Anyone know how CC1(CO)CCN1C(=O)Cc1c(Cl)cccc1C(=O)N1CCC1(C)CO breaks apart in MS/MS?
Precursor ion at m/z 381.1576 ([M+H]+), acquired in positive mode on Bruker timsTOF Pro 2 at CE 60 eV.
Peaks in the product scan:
|Mass|Intensity (%)|Annotation|
|---:|---:|---:|
|234.0684|8|C13H13ClNO+|
|192.0211|8|C10H7ClNO+|
|180.0212|25|C9H7ClNO+|
|178.9896|27|C9H4ClO2+|
|168.0215|72|C8H7ClNO+|
|162.0106|21|C9H5ClN+|
|153.0107|13|C8H6ClO+|
|150.9949|30|C8H4ClO+|
|150.0108|40|C8H5ClN+|
|133.0525|33||
|125.0156|20|C7H6Cl+|
|122.9999|100|C7H4Cl+|
Ion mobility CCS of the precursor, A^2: 188.2
